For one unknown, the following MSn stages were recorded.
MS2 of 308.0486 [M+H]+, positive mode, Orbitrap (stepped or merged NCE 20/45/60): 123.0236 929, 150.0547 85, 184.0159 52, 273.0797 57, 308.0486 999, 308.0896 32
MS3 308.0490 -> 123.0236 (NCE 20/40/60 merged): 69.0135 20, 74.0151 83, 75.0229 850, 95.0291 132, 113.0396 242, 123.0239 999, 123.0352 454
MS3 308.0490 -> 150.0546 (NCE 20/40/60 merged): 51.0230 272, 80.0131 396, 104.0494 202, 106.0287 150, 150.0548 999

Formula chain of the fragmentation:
C15H12ClFNO3+ -(C8H8ClNO2)-> C7H4FO+
C15H12ClFNO3+ -(C7H4ClFO)-> C8H8NO2+
formula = C15H11ClFNO3
smiles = O=C(Nc1cc2c(cc1Cl)OCCO2)c1ccccc1F
name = N-(7-chloro-2,3-dihydro-1,4-benzodioxin-6-yl)-2-fluorobenzamide
